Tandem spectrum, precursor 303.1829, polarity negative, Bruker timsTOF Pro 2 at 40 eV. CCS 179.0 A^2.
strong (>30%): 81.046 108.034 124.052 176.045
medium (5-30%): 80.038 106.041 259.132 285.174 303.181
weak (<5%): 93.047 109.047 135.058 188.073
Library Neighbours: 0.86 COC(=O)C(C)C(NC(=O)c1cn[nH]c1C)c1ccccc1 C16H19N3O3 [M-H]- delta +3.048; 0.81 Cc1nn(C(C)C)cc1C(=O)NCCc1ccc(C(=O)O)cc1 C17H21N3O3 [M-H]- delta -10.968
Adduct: [M-H]-
Neutral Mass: 304.1899
Candidate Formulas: C16H24N4O2 (+0.8 ppm), C11H25ClN8 (+3.6 ppm), C11H24F4N4O (+5.1 ppm), C16H29FO2S (+9.7 ppm); 13 CHNOPSFCl formulas within 10 ppm
Formula: C16H24N4O2
Fragments: 124.052 C5H6N3O-; 108.034 C5H4N2O-; 81.046 C4H5N2-
Smiles: Cc1nc(C(=O)N2CCNC(=O)C2CC2CCCCC2)c[nH]1
